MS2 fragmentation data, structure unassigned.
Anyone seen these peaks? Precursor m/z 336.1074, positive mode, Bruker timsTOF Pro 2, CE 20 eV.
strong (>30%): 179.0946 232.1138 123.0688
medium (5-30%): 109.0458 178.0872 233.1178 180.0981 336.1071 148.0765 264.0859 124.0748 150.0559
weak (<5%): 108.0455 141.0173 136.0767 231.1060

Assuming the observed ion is [M+H]+, M is 336.1074 - 1.0073 = 335.1001 Da.
Tolerance 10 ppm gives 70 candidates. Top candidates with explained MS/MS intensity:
C14H19F2NO4S -0.5 ppm, 100%
C10H18FN7OS2 +0.9 ppm, 100%
C12H13F4N5O2 -1.2 ppm, 100%
C13H17F3N3O2P -2.8 ppm, 100%
C17H18FNO3S +2.9 ppm, 100%
Fragments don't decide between C17H18FNO3S and C12H13F4N5O2 here. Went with C17H18FNO3S (+2.9 ppm, RDBE 9).
Peak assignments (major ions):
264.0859 C14H15FNOS+, loss of C3H4O2
179.0946 C10H13NO2+, loss of C7H6FOS
109.0458 C7H6F+, loss of C10H13NO3S; fluorobenzyl
Structural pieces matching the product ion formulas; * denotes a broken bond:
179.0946 *C(C)C(=O)Nc1ccccc1OC
109.0458 *Cc1ccccc1F
The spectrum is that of 2-[(2-fluorophenyl)methanesulfinyl]-N-(2-methoxyphenyl)propanamide, C17H18FNO3S, SMILES COc1ccccc1NC(=O)C(C)S(=O)Cc1ccccc1F.
